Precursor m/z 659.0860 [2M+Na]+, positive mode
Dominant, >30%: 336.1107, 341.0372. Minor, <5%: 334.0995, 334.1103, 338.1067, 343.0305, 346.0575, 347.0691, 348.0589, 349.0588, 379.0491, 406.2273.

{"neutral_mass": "318.0474", "formula": "C15H11FN2O3S", "instrument": "Bruker timsTOF Pro 2", "collision_energy": "20 eV", "ccs": "242.9"}
